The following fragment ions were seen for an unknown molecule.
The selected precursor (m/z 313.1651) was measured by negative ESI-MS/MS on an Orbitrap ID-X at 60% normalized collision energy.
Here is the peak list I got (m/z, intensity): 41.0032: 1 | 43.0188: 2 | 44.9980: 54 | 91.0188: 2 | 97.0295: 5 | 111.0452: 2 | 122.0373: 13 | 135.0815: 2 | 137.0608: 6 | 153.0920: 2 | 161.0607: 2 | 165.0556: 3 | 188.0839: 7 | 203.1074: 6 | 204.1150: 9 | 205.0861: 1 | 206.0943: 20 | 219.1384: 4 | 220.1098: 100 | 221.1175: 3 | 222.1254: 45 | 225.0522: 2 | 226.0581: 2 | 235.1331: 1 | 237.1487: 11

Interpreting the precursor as [M+HCOO]- gives M = 313.1651 - 44.9982, i.e. 268.1669 Da.
With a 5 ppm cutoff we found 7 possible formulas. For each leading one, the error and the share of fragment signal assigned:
C10H25ClN4O2 +1.1 ppm, 89%
C9H25N4O3P +1.8 ppm, 93%
C15H24O4 -2.1 ppm, 93%
C8H21FN6O3 +3.7 ppm, 85%
C8H24N6O2S -4.7 ppm, 93%
Fragment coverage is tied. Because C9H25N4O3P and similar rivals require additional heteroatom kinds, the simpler C15H24O4 is chosen (-2.1 ppm; RDBE 4).
The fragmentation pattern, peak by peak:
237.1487 C14H21O3-, loss of C2H4O3
222.1254 C13H18O3-, loss of C3H7O3
220.1098 C13H16O3-, loss of C3H9O3
206.0943 C12H14O3-, loss of C4H11O3
122.0373 C7H6O2-, loss of C9H19O4
Product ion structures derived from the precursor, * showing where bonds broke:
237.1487 *C1(O)C(C)=CC(=O)C2C(C)(C)CC(O)CC21C
Which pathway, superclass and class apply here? Terpenoids; Sesquiterpenoids
Producer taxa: Aspergillus ustus, Aspergillus insuetus
Our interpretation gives Ustusol b (C15H24O4): CC1=CC(=O)C2C(C)(C)CC(O)CC2(C)C1(O)CO
